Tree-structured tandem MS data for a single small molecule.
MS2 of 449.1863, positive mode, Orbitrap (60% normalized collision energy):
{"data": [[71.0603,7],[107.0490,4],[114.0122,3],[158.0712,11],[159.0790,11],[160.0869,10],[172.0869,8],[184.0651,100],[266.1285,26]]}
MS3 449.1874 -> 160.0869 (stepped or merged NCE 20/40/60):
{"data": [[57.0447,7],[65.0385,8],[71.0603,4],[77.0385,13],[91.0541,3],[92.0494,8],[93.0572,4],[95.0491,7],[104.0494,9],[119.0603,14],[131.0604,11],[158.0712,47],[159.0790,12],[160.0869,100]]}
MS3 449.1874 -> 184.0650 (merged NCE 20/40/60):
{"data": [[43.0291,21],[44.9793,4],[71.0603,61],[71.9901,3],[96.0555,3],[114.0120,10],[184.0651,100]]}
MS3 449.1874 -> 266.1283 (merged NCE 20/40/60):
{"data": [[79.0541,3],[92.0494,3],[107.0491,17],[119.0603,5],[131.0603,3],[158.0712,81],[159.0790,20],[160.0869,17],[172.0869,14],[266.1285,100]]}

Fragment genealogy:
C22H25N8OS+ -(C13H15N5OS)-> C9H10N3+
C22H25N8OS+ -(C16H15N3O)-> C6H10N5S+
C22H25N8OS+ -(C6H9N5S)-> C16H16N3O+
1. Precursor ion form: [M+H]+
2. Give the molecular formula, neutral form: C22H24N8OS
3. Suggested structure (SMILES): n1c(N)nc(CSc2nnc(CCc3ccccc3O)n2-c2ccccc2)nc1N(C)C
